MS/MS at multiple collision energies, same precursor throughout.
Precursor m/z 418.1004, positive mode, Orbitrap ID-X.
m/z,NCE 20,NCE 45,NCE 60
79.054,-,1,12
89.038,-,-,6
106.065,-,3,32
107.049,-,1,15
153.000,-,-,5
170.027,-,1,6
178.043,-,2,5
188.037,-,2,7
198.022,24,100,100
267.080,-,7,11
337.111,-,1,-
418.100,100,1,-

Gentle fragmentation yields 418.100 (C18H20N5O3S2+) as the main ion, while stronger fragmentation makes 198.022 (C8H8NO3S+) the main ion.
- Adduct: [M+H]+
- Key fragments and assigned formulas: 267.080 C12H15N2O3S+, 198.022 C8H8NO3S+, 106.065 C7H8N+
- What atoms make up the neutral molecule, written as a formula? C18H19N5O3S2
- Canonical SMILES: Cc1ccc(S(N)(=O)=O)cc1C(=O)N1CCN(c2ncnc3sccc23)CC1
